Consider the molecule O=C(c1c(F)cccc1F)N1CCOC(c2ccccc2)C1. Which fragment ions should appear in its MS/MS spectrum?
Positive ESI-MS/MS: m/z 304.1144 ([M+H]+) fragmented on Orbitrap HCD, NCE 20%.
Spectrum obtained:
72.0443:13 141.0147:58 146.0964:29 184.0570:9 185.0410:64 217.0826:41 286.1042:28 304.1145:100
